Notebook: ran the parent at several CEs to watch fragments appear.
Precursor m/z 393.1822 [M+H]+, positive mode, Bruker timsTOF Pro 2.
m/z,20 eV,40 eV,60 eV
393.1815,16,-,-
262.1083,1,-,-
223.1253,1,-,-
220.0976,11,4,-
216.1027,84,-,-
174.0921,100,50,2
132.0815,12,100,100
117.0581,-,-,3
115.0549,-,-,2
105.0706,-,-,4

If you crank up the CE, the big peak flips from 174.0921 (C11H12NO+) to 132.0815 (C9H10N+).
Question: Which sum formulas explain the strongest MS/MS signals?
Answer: 220.0976 C12H14NO3+; 216.1027 C13H14NO2+; 174.0921 C11H12NO+; 132.0815 C9H10N+
Question: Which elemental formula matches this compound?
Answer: C23H24N2O4
Question: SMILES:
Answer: CC(=O)N1CCc2ccccc2C1CC(=O)N1CCc2c(cccc2C(=O)O)C1
